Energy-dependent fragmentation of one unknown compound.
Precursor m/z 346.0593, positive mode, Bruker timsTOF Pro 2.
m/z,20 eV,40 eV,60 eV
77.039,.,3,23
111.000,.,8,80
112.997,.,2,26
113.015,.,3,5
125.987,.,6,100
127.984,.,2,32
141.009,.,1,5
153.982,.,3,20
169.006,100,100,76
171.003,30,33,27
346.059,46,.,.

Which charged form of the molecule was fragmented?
[M+H]+
Product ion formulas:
169.006 C8H6ClO2+, 111.000 C6H4Cl+, 77.039 C6H5+
Top-ranked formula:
C16H12ClN3O4
Proposed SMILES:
COc1cc(Cl)ccc1C(=O)Nc1cccc(-c2noc(=O)[nH]2)c1
